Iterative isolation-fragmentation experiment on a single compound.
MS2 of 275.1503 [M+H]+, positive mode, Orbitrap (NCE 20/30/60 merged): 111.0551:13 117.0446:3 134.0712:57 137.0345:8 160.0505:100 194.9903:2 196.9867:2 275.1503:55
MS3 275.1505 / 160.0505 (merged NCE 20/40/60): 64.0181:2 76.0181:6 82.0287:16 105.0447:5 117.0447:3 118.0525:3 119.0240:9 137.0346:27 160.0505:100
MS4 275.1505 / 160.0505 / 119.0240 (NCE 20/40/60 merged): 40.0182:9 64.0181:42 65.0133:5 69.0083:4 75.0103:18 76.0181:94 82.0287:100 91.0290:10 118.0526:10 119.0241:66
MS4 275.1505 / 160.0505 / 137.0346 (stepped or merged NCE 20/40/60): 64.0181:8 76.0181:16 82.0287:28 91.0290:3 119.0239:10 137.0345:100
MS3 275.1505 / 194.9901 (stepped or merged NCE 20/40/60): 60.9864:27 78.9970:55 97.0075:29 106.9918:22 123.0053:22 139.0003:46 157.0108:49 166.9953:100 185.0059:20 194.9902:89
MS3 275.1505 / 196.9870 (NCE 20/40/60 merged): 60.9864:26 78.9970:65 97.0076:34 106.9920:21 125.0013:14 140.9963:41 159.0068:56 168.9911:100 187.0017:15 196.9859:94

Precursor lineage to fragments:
C14H19N4O2+, minus C6H13NO gives C8H6N3O+, minus C2H3N gives C6H3N2O+
Which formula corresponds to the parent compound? C14H18N4O2
What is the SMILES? CC1(NC(=O)Nc2ccn3ccnc3c2)CCCOC1
